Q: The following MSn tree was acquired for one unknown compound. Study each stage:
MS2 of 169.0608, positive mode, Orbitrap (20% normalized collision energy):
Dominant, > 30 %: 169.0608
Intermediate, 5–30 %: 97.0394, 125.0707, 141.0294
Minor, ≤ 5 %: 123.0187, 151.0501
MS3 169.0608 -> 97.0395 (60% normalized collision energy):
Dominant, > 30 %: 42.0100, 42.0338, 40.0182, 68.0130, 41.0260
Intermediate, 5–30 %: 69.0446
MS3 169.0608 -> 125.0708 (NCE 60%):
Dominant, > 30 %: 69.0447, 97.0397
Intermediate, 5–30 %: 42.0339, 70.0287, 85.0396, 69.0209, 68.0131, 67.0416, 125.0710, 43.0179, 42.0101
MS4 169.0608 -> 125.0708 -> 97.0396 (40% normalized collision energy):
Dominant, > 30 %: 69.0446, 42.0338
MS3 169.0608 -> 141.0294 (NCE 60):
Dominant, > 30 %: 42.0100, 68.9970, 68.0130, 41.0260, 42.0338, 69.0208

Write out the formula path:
C7H9N2O3+ -(C3H4O2)-> C4H5N2O+
C7H9N2O3+ -(CO2)-> C6H9N2O+ -(C2H4)-> C4H5N2O+
C7H9N2O3+ -(C2H4)-> C5H5N2O3+
Which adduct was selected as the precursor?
[M+H]+
Give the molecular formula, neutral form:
C7H8N2O3
Canonical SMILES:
C1CCn2ncc(C(=O)O)c2O1
Chemical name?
6,7-DIHYDRO-5H-PYRAZOLO[5,1-B][1,3]OXAZINE-3-CARBOXYLIC ACID
